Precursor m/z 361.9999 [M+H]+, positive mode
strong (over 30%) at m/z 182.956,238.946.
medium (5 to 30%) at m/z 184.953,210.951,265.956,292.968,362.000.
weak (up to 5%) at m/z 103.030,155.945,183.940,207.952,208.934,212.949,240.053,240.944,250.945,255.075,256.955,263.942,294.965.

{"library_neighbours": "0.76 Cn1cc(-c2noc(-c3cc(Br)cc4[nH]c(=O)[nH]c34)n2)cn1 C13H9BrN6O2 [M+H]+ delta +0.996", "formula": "C12H8BrN7O2", "fragments": "263.942 C9H3BrN3O2+; 210.951 C7H4BrN2O+; 208.934 C7H2BrN2O+; 182.956 C6H4BrN2+; 103.030 C6H3N2+", "smiles": "Cn1cc(-c2noc(-c3cc(Br)cc4[nH]c(=O)[nH]c34)n2)nn1", "instrument": "Bruker timsTOF Pro 2", "collision_energy": "20/40/60 eV combined", "ccs": "180.6"}
